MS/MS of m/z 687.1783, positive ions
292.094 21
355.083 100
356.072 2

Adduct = [2M+Na]+
Formula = C15H16N4O3S
Precursor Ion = C30H32N8NaO6S2+
Instrument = Bruker timsTOF Pro 2
Collision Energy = stepped 20/40/60 eV
Ccs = 234.7
